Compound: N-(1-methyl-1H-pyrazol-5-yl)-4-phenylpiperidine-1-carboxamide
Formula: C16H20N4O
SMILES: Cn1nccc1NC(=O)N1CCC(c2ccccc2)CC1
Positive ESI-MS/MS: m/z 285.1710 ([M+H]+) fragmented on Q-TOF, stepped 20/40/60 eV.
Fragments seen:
124.0509 (100) "C5H6N3O+", 162.1282 (39) "C11H16N+", 91.0543 (10) "C7H7+", 285.1712 (9) "C16H21N4O+", 96.0558 (6) "C4H6N3+", 117.0699 (4) "C9H9+", 145.1016 (3) "C11H13+", 115.0545 (2) "C9H7+"
